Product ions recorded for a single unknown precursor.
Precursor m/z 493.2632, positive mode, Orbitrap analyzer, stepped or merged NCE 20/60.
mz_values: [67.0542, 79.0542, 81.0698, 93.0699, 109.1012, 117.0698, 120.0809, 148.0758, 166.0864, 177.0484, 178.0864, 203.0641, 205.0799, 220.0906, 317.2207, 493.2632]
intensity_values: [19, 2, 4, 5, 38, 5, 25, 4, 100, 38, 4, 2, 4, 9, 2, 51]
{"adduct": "[M+H]+", "formula": "C28H36N4O2S", "class": "Diazinanes / Piperazines", "groups": "imide, tertiary amine, benzene ring, piperazine", "smiles": "O=C1C2C3CCC(C3)C2C(=O)N1CC1CCCCC1CN1CCN(c2nsc3ccccc23)CC1", "name": "Lurasidone"}
